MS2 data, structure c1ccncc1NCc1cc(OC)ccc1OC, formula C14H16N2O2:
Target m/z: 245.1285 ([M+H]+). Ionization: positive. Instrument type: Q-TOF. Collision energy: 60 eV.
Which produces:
"m/z (Th)","Int."
"67.042","6"
"77.039","50"
"78.047","72"
"79.042","6"
"91.055","100"
"93.045","9"
"94.053","41"
"106.042","11"
"107.049","7"
"121.065","29"
"131.061","5"
"169.077","5"
